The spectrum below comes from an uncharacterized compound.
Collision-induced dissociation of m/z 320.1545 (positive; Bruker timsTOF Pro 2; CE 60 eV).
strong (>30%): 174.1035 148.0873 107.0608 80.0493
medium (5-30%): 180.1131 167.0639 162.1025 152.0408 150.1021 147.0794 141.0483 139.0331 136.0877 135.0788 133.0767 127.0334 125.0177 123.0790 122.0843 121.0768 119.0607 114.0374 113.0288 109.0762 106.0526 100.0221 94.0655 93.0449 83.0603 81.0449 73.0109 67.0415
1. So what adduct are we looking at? [M+H]+
2. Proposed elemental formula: C15H21N5OS
3. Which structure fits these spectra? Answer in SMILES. COCc1nc(C)cc(N2CCN(c3nc(C)cs3)CC2)n1
